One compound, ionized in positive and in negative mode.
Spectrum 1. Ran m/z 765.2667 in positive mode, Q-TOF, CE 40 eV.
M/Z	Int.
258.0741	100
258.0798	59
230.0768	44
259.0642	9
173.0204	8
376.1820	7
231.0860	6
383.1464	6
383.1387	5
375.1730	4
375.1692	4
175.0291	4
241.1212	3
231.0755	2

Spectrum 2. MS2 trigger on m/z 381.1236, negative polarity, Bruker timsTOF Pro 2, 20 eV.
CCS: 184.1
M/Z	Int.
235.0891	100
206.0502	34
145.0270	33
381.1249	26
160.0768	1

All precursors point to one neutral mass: 382.1297 from 765.2667 as [2M+H]+; 382.1309 from 381.1236 as [M-H]-.
Formula	C19H18F4N2O2
Fragments	from the [M-H]- precursor, 235.0891 C12H12FN2O2-; 206.0502 C10H7FN2O2-; 145.0270 C7H4F3-
Smiles	CCN(CC(=O)NCc1ccc(F)cc1)C(=O)c1ccccc1C(F)(F)F
Name	2-{N-ethyl-1-[2-(trifluoromethyl)phenyl]formamido}-N-[(4-fluorophenyl)methyl]acetamide
